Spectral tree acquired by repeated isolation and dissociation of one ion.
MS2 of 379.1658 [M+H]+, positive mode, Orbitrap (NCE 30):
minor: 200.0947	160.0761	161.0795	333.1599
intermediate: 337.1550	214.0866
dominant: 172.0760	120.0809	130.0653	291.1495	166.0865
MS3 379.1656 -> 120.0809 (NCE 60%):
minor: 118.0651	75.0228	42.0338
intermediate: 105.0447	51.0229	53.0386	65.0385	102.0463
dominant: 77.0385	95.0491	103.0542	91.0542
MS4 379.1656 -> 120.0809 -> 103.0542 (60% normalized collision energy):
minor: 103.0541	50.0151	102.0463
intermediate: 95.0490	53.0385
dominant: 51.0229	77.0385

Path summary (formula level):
C22H23N2O4+ -(C14H13NO4)-> C8H10N+ -(H3N)-> C8H7+
{"formula": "C22H22N2O4", "smiles": "CC(=O)c1cn(CCC(=O)NC(Cc2ccccc2)C(=O)O)c2ccccc12", "name": "EiM08-13451"}
